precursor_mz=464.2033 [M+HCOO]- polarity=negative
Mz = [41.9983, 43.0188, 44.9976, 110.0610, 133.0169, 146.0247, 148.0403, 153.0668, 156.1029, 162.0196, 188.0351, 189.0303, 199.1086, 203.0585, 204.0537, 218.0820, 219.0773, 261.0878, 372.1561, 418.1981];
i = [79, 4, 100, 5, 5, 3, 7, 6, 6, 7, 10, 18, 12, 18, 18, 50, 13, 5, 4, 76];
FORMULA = C21H29N3O6
GROUPS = ester, lactam, methoxy, urea, benzene ring, piperidine
SMILES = CCOC(=O)C1CCN(C(=O)NC2CC(=O)N(c3ccc(OC)c(OC)c3)C2)CC1
INSTRUMENT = Orbitrap ID-X, MSn scans merged into one pseudo-MS2
COLLISION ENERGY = stepped or merged NCE 15/20/40/60
